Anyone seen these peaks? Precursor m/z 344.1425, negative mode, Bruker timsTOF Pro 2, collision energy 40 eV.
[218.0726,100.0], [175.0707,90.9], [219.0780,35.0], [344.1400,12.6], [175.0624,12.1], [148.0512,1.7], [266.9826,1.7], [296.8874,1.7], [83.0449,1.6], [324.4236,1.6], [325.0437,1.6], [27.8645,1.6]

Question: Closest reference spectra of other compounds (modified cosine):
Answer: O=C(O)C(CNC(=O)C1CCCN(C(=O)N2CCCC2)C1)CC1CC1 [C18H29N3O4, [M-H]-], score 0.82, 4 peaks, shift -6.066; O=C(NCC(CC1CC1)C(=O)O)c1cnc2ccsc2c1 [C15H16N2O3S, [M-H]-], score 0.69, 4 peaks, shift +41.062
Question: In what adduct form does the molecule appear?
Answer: [M-H]-
Question: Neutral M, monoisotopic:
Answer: 345.1489
Question: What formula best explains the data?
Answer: C18H20FN3O3
Question: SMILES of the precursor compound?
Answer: n1(C)nc(C(=O)NC2(CC(=O)O)CCCC2)cc1-c1ccc(F)cc1
